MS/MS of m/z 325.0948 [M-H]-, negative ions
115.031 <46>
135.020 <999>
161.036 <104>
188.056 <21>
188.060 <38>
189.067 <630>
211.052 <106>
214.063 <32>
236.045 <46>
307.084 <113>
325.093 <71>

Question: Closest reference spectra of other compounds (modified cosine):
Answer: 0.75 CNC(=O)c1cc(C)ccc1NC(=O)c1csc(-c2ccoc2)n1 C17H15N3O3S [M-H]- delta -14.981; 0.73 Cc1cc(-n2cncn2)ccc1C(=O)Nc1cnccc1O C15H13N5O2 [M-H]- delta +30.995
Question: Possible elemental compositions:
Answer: C6H18ClF3N8S (+1.5 ppm), C16H14N4O4 (+1.8 ppm), C14H22ClF2O2P (+2.1 ppm), C17H10N8 (-2.3 ppm); 62 CHNOPSFCl formulas within 10 ppm
Question: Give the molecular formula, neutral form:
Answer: C16H14N4O4
Question: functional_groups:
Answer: amide; benzene ring; pyridine; pyrimidine
Question: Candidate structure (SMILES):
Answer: CCn1c(=O)[nH]c2cc(C(=O)Nc3cccnc3O)ccc2c1=O
Question: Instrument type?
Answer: Bruker timsTOF Pro 2
Question: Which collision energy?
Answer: 40 eV
Question: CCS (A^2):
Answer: 176.5
